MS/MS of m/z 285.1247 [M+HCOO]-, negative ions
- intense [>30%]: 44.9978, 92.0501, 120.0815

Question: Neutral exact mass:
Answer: 240.1263
Question: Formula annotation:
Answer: C15H16N2O
Question: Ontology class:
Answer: Benzene and substituted derivatives / N-phenylureas
Question: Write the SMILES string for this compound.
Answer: CCc1ccc(NC(=O)Nc2ccccc2)cc1
Question: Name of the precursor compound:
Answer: INH14
Question: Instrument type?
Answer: Orbitrap ID-X
Question: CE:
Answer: NCE 60
